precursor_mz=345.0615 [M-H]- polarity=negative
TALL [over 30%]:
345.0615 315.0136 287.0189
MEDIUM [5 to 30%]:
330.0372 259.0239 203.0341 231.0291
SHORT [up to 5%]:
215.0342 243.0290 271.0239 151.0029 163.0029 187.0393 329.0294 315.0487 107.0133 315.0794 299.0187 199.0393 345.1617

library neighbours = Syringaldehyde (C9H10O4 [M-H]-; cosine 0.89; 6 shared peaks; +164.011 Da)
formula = C17H14O8
fragments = 330.0372 C16H10O8-, 315.0136 C15H7O8-, 287.0189 C14H7O7-
class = Phenylpropanoids and polyketides / Flavonoids
np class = Shikimates and Phenylpropanoids / Flavonoids / Flavonols
smiles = COc1cc(-c2oc3cc(O)cc(O)c3c(=O)c2O)cc(OC)c1O
name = Syringetin
reported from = Pinus halepensis, Pinus brutia
instrument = Orbitrap ID-X
collision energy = NCE 20/45/60 merged
